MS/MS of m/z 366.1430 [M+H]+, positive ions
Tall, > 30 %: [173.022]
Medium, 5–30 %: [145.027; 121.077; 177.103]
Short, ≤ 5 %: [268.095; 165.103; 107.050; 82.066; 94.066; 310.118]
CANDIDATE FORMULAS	C14H24ClN3O6 (+1.0 ppm), C9H20F4N7O2P (+1.4 ppm), C18H18F3N3O2 (+1.7 ppm), C10H17F2N9O4 (-3.9 ppm); 88 CHNOPSFCl formulas within 10 ppm
FORMULA	C18H18F3N3O2
PRECURSOR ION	C18H19F3N3O2+
FRAGMENTS	268.095 C14H13F3NO+; 173.022 C8H4F3O+; 145.027 C7H4F3+
SMILES	C(F)(F)(F)c1cccc(C(=O)N2CCC3CCC32c2nnc(CC)o2)c1
INSTRUMENT	Bruker timsTOF Pro 2
COLLISION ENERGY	40 eV
CCS	185.1
